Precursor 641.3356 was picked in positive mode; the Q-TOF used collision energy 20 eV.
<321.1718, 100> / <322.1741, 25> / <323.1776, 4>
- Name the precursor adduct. [2M+H]+
- Determine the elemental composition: C19H20N4O
- Product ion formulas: 321.1718 C19H21N4O+
